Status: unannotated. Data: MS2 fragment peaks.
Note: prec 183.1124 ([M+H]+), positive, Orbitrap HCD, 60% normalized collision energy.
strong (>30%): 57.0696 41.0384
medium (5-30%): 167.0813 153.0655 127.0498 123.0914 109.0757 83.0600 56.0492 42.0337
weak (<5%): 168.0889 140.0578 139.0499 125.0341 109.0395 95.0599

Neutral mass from [M+H]+: 183.1124 - 1.0073 = 182.1051 Da.
A 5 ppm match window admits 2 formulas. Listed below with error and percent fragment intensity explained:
C9H14N2O2 -2.2 ppm, 100%
C4H15ClN6 +2.5 ppm, 37%
C9H14N2O2 accounts for m/z 123.0914 as C7H11N2+, something the runner-up C4H15ClN6 cannot do.
Best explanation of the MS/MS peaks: C9H14N2O2 (-2.2 ppm, RDBE 4).
With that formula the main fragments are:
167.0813 C8H11N2O2+, loss of CH4
153.0655 C7H9N2O2+, loss of C2H6
83.0600 C4H7N2+, loss of C5H8O2
57.0696 C4H9+, loss of C5H6N2O2; butyl cation
41.0384 C3H5+, loss of C6H10N2O2
Note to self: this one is Cn1nc(C(C)(C)C)cc1C(=O)O, C9H14N2O2.
